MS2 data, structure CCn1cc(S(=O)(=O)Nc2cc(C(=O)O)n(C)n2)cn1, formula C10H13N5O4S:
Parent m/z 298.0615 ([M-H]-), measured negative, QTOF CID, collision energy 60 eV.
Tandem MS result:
77.965 999
95.060 350
117.984 264
67.029 37
174.035 30
